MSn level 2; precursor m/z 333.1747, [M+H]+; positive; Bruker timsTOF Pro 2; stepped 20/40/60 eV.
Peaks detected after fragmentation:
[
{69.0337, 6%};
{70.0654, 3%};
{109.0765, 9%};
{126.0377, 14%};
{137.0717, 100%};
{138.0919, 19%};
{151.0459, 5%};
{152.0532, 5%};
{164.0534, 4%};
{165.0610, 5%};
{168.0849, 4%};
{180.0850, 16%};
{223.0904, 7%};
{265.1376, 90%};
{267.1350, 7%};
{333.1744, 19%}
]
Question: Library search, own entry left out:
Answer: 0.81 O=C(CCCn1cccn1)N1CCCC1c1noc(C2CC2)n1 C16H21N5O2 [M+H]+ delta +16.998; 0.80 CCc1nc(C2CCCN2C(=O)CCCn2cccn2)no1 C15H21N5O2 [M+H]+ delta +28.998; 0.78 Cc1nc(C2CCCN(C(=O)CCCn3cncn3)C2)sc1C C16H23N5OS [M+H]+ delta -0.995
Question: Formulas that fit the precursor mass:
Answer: C17H24N4OS (+1.0 ppm), C15H29N2O2PS (-4.0 ppm), C19H25ClN2O (+5.7 ppm); 37 CHNOPSFCl formulas within 10 ppm
Question: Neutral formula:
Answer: C17H24N4OS
Question: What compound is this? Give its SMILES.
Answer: Cc1nc(C2CCCN(C(=O)CCCn3cccn3)C2)sc1C
Question: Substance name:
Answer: 1-[3-(4,5-dimethyl-1,3-thiazol-2-yl)piperidin-1-yl]-4-(1H-pyrazol-1-yl)butan-1-one
